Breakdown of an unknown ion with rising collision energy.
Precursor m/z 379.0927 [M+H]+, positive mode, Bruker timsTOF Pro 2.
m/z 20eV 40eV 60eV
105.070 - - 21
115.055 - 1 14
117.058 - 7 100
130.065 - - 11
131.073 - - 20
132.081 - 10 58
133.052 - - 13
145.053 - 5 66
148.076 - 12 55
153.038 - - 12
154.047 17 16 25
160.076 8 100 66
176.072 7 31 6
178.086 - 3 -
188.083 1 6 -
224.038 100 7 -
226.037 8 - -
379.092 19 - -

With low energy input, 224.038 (C10H10NO3S+) is the prominent product ion; with high energy input, 117.058 (C8H7N+) is.
What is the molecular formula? C18H16F2N2O3S
SMILES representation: CC1(C)C(=O)Nc2ccc(S(=O)(=O)N3Cc4cc(F)c(F)cc4C3)cc21
